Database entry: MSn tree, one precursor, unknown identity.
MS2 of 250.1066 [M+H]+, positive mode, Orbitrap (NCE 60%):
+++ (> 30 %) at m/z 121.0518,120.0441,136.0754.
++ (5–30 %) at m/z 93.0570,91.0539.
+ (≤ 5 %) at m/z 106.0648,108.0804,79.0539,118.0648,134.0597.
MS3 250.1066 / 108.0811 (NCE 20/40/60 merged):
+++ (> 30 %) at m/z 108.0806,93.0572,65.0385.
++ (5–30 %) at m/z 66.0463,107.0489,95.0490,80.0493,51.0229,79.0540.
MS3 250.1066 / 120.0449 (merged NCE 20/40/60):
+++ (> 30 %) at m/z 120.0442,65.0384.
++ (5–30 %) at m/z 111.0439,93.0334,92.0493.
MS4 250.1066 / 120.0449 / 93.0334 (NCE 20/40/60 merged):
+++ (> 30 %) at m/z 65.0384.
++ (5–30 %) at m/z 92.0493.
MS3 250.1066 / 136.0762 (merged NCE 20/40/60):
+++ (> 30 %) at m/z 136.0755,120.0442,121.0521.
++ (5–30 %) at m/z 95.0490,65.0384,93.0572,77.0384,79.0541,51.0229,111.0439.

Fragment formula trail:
C13H16NO4+, minus C6H6O4 gives C7H10N+
C13H16NO4+, minus C6H10O3 gives C7H6NO+, minus CHN gives C6H5O+
C13H16NO4+, minus C5H6O3 gives C8H10NO+
{"formula": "C13H15NO4", "name": "1-(2-methoxyphenyl)-6-oxopiperidine-3-carboxylic acid", "smiles": "COc1ccccc1N1CC(C(=O)O)CCC1=O"}
